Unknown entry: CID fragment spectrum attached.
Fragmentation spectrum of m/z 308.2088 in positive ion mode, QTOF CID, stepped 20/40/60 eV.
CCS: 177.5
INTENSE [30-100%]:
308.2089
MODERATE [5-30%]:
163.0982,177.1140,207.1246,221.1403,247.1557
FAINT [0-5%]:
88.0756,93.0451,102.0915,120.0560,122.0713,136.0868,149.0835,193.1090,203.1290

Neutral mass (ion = [M+H]+): 308.2088 - 1.0073 = 307.2015 Da.
10 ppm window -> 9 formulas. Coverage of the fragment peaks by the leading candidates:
C15H25N5O2 +2.3 ppm, 100%
C13H30N3O3P -3.1 ppm, 88%
C14H30ClN3O2 -3.7 ppm, 88%
C10H26ClN9 +5.1 ppm, 75%
C14H29NO6 +6.6 ppm, 84%
The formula C15H25N5O2 best accounts for the observed fragments, at +2.3 ppm and RDBE 6.
My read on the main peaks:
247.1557 C13H19N4O+, loss of C2H7NO
221.1403 C11H17N4O+, loss of morpholine (C4H9NO)
207.1246 C10H15N4O+, loss of C5H11NO
177.1140 C9H13N4+, loss of C6H13NO2
163.0982 C8H11N4+, loss of C7H15NO2
102.0915 C5H12NO+, loss of C10H14N4O
88.0756 C4H10NO+, loss of C11H16N4O
Substructure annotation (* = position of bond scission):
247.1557 *CCN(CC(*)C)c1ccnc(N2CCOCC2)n1
221.1403 *c1nccc(N2CCN(CCO)C(C)C2)n1
177.1140 *c1nccc(N2CCN(*)C(C)C2)n1
88.0756 *N1CCOCC1
The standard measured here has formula C15H25N5O2 and structure C1C(C)N(CCO)CCN1c1ccnc(N2CCOCC2)n1.
